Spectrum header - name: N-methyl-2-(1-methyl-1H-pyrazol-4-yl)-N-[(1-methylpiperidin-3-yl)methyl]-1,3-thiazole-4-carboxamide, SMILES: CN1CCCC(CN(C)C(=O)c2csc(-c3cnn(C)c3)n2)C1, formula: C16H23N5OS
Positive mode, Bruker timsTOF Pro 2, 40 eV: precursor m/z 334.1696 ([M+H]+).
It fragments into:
TALL (>30%):
112.1131 [C7H14N+], 192.0231 [C8H6N3OS+], 194.0391 [C8H8N3OS+]
MEDIUM (5-30%):
98.0974 [C6H12N+], 110.0975 [C7H12N+], 120.0564, 164.0285 [C7H6N3S+], 334.1710 [C16H24N5OS+]
SHORT (<5%):
84.0818 [C5H10N+], 210.0340, 223.0663 [C9H11N4OS+]
